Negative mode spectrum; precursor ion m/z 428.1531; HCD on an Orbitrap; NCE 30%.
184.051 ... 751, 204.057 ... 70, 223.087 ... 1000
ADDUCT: [M-H]-
FORMULA: C24H20FN5O2
FRAGMENTS: 223.087 C14H11N2O-, 204.057 C10H7FN3O-, 184.051 C10H6N3O-
SMILES: CC(NC(=O)c1cn[nH]c1-c1ccccc1F)c1ccc(NC(=O)c2ccncc2)cc1
